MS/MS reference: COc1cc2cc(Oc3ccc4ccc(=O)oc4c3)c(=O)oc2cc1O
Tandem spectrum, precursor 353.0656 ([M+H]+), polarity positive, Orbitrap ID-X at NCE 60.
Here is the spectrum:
* 146.0363 -> 100
* 149.0231 -> 13
* 151.0393 -> 18
* 164.0106 -> 20
* 165.0185 -> 32
* 178.0262 -> 25
* 179.0341 -> 60
